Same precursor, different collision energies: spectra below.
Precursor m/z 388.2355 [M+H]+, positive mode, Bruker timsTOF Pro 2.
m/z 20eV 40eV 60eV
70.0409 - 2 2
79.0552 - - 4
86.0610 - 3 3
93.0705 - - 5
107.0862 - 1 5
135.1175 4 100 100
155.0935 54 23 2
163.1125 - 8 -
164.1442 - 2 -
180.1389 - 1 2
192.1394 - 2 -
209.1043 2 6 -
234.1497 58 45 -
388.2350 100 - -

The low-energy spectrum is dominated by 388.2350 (C20H30N5O3+), the high-energy spectrum by 135.1175 (C10H15+).
Q: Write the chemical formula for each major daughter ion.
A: 234.1497 C14H20NO2+; 155.0935 C6H11N4O+; 135.1175 C10H15+
Q: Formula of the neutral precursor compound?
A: C20H29N5O3
Q: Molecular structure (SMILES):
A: O=C(CCNC(=O)C12CC3CC(CC(C3)C1)C2)N1CCOCC1c1nc[nH]n1
Q: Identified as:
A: N-{3-oxo-3-[3-(1H-1,2,4-triazol-3-yl)morpholin-4-yl]propyl}adamantane-1-carboxamide
